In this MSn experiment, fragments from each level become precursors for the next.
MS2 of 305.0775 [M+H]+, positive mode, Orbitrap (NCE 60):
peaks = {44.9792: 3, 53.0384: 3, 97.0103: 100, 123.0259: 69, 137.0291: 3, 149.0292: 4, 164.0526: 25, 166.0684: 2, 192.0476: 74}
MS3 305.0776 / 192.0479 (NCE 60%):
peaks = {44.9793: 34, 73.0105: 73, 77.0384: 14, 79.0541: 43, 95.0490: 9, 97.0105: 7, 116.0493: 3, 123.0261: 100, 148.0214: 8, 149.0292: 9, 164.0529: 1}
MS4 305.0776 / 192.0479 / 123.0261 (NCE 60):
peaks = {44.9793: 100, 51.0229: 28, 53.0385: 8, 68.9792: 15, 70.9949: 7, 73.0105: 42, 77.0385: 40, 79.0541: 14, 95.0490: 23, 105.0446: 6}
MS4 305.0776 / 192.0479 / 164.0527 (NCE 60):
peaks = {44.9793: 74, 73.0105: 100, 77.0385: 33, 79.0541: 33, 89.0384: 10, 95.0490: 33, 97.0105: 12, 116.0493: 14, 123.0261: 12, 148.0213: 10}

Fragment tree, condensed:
C15H17N2OS2+, minus C5H7NS gives C10H10NOS+, minus CO gives C9H10NS+
FORMULA: C15H16N2OS2
SMILES: CCc1cc2c(cc(C(=O)NCc3cccs3)n2C)s1
NAME: 2-ETHYL-4-METHYL-N-[(THIOPHEN-2-YL)METHYL]-4H-THIENO[3,2-B]PYRROLE-5-CARBOXAMIDE
